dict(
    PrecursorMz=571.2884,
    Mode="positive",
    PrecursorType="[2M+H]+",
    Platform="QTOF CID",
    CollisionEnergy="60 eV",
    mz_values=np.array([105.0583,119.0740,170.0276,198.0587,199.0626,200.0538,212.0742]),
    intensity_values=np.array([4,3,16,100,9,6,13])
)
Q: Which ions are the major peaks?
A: 212.0742 C10H14NO2S+; 198.0587 C9H12NO2S+; 170.0276 C7H8NO2S+
Q: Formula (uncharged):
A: C14H23NO3S
Q: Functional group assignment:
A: sulfone; alcohol; aniline nitrogen; benzene ring
Q: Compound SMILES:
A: CCS(=O)(=O)c1ccc(NCC(O)C(C)(C)C)cc1
